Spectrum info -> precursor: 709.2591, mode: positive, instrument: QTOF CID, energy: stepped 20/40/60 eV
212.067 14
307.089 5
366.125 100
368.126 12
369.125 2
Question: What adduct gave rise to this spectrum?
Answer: [2M+Na]+
Question: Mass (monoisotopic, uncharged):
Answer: 343.1354
Question: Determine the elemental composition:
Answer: C18H21N3O2S
Question: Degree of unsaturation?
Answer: 10
Question: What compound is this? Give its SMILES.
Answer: CC(=O)NC(CC(=O)Nc1nc2c(s1)CCCC2)c1ccccc1
